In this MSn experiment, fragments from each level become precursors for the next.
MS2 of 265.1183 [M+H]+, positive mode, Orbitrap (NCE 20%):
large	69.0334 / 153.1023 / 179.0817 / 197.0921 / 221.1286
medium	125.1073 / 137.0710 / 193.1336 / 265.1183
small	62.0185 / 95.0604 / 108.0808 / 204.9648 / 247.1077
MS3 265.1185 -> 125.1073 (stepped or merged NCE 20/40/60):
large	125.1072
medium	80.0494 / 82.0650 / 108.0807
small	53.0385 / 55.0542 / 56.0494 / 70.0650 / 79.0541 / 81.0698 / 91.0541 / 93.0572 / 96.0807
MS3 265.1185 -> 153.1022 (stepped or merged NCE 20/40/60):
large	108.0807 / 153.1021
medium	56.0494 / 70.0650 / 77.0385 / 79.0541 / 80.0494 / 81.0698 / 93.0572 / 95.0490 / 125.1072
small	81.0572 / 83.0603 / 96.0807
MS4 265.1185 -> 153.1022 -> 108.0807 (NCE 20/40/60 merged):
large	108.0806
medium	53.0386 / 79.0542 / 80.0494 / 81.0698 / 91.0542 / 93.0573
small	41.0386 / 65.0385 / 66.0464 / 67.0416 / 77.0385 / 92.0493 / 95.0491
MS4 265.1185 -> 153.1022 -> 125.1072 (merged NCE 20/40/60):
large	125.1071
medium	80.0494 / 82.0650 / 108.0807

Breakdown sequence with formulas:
C13H17N2O4+ -(C6H4O4)-> C7H13N2+
C13H17N2O4+ -(C5H4O3)-> C8H13N2O+ -(CH3NO)-> C7H10N+
C13H17N2O4+ -(C5H4O3)-> C8H13N2O+ -(CO)-> C7H13N2+
formula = C13H16N2O4
smiles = O=C(O)c1ncoc1C1CCCN(C(=O)C2CC2)C1
